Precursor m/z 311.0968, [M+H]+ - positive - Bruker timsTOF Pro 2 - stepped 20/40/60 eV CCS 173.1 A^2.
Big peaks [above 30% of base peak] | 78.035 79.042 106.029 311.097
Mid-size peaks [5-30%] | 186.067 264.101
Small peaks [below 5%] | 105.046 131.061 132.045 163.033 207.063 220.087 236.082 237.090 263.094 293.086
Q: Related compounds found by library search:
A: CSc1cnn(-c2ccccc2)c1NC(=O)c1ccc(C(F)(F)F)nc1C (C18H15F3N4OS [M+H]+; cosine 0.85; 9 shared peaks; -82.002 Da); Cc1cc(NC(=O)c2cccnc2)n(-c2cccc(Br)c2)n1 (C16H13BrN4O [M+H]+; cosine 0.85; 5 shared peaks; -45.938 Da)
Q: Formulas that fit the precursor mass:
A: C16H14N4OS (+2.2 ppm), C13H12F6N2 (-3.0 ppm), C15H19ClN2OS (-3.7 ppm); 59 CHNOPSFCl formulas within 10 ppm
Q: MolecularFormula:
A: C16H14N4OS
Q: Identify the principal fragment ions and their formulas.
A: 106.029 C6H4NO+; 79.042 C5H5N+; 78.035 C5H4N+
Q: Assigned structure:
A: CSc1cnn(-c2ccccc2)c1NC(=O)c1cccnc1
